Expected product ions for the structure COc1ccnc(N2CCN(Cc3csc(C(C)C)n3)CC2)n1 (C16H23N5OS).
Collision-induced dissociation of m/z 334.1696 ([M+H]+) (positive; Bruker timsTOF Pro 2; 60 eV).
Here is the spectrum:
70.065  9% = C4H8N+
70.995  100%
83.061  8% = C4H7N2+
95.061  16% = C5H7N2+
96.044  9%
109.040  17% = C5H5N2O+
124.087  7% = C6H10N3+
137.059  7% = C6H7N3O+
140.053  49% = C7H10NS+
152.082  28% = C7H10N3O+
178.099  9% = C9H12N3O+
